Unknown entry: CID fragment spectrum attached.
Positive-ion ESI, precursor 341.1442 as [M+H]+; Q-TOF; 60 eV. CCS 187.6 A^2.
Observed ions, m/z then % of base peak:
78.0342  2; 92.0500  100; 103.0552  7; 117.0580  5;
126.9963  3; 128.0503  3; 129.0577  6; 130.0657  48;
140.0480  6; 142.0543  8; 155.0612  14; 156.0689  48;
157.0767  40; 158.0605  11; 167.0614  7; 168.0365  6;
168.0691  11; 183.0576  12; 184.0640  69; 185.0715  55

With [M+H]+ as the ion type, we get M = 341.1442 - 1.0073 = 340.1369.
Elemental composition C18H20N4OS (+3.4 ppm, RDBE 11), picked from 61 formulas within 10 ppm.
Reading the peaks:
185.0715 C11H9N2O+, loss of C7H12N2S
184.0640 C11H8N2O+, loss of C7H13N2S
157.0767 C10H9N2+, loss of C8H12N2OS
156.0689 C10H8N2+, loss of C8H13N2OS
92.0500 C6H6N+, loss of C12H15N3OS
Which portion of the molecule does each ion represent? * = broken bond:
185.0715 *C(=O)c1cccn1Cc1ccncc1
184.0640 *C(=O)c1cccn1Cc1ccncc1
157.0767 *c1cccn1Cc1ccncc1
156.0689 *c1cccn1Cc1ccncc1
Identified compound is N-(5-tert-butyl-1,3-thiazol-2-yl)-1-[(pyridin-4-yl)methyl]-1H-pyrrole-2-carboxamide; C18H20N4OS; CC(C)(C)c1cnc(NC(=O)c2cccn2Cc2ccncc2)s1
